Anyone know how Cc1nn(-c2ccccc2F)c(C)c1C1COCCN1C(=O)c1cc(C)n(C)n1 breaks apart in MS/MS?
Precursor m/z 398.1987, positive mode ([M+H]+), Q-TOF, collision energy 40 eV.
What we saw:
+++ [>30%]	166.0984	123.0563
++ [5-30%]	233.1091	122.0721
+ [<5%]	208.1087	191.0982	136.0564
CCS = 198.7
